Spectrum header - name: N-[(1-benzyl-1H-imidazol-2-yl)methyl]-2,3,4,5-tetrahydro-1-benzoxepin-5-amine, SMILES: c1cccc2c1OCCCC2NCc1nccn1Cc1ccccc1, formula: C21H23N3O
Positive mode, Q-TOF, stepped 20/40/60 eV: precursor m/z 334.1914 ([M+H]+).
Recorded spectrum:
91.055 (100, C7H7+), 107.050 (17, C7H7O+), 119.086 (10, C9H11+), 132.057 (8), 147.081 (63, C10H11O+), 171.092 (48, C11H11N2+), 188.119 (55, C11H14N3+), 334.192 (8, C21H24N3O+)
CCS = 175.9
